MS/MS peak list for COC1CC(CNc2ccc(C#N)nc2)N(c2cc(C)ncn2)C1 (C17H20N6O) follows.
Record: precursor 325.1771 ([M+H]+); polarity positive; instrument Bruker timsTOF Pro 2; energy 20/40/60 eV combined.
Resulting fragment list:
FAINT [up to 5%]	97.0654; 133.0734; 146.0736; 147.0891; 150.0671; 159.0797; 165.0902; 184.0879
MODERATE [5 to 30%]	93.0455; 122.0724; 174.1035
INTENSE [over 30%]	134.0720; 206.1302; 325.1777
